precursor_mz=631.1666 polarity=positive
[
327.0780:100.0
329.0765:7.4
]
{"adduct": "[2M+Na]+", "formula": "C15H16N2O3S", "instrument": "Bruker timsTOF Pro 2", "collision_energy": "40 eV", "ccs": "242.0"}
